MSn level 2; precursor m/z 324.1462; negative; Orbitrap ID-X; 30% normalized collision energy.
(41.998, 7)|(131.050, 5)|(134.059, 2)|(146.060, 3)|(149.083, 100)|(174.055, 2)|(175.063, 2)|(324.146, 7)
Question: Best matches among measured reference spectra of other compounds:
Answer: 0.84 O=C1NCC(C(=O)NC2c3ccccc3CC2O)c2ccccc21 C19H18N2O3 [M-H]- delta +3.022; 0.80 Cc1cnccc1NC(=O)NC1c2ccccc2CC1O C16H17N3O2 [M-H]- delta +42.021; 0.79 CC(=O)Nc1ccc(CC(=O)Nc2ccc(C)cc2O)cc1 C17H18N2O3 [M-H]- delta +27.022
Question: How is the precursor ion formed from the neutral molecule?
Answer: [M-H]-
Question: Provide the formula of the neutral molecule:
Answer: C17H19N5O2
Question: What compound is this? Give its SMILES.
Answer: CCc1nn(C)c2n[nH]c(NC(=O)C3CCc4cccc(O)c43)c12
